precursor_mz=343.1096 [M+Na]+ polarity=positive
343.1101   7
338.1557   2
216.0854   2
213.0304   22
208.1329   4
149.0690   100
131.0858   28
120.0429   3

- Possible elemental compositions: C11H23F3N2OS2 (0.0 ppm), C16H20N2O3S (+2.9 ppm), C16H20F4S (-5.6 ppm), C9H17FN8O2S (+7.7 ppm), C13H21F5OS (-9.2 ppm); 57 CHNOPSFCl formulas within 10 ppm
- Molecular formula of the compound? C16H20N2O3S
- Assign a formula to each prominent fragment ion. 213.0304 C6H10N2NaO3S+; 149.0690 C6H10N2NaO+; 131.0858 C10H11+
- Which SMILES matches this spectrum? CCCc1nc(CS(=O)(=O)C2CCCc3ccccc32)no1
- Identify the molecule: 5-propyl-3-[(1,2,3,4-tetrahydronaphthalene-1-sulfonyl)methyl]-1,2,4-oxadiazole
- Which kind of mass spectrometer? Bruker timsTOF Pro 2
- Collision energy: 20 eV
- CCS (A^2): 183.2
